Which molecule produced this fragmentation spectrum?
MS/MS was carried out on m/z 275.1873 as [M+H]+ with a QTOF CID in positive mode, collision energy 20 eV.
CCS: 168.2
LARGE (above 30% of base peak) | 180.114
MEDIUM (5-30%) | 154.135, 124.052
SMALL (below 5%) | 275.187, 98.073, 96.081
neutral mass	274.1794
fragments	180.114 C9H14N3O+; 154.135 C8H16N3+; 124.052 C5H6N3O+; 96.081 C6H10N+
formula	C15H22N4O
rdbe	7
smiles	CCC(C)n1nc(NC(=O)c2[nH]c(C)cc2C)cc1C
